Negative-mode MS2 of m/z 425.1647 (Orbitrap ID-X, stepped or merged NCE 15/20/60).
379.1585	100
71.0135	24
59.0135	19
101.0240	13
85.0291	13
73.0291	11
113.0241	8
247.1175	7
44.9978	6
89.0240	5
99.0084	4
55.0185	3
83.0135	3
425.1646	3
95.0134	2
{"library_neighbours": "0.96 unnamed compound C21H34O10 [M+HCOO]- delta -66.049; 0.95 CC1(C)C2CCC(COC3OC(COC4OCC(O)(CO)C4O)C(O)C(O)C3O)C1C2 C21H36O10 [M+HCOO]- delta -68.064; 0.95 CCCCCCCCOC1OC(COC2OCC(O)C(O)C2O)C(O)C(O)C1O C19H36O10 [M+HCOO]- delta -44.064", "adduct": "[M+HCOO]-", "formula": "C16H28O10", "fragments": "379.1585 C16H27O10-, 247.1175 C11H19O6-, 113.0241 C5H5O3-, 101.0240 C4H5O3-, 85.0291 C4H5O2-, 73.0291 C3H5O2-, 71.0135 C3H3O2-, 59.0135 C2H3O2-", "neutral_losses": "CH2O2 (formic acid from the adduct) to 379.1585", "diagnostic_ions": "113.0241 = hexuronic-acid or hexose ring fragment; 59.0135 = acetate or sugar cross-ring ion", "class": "Organic oxygen compounds > Organooxygen compounds > Carbohydrates and carbohydrate conjugates", "np_class": "Terpenoids; Monoterpenoids; Acyclic monoterpenoids", "smiles": "C=CC(C)(C)OC1OC(COC2OCC(O)(CO)C2O)C(O)C(O)C1O", "reported_from": "Glehnia littoralis"}
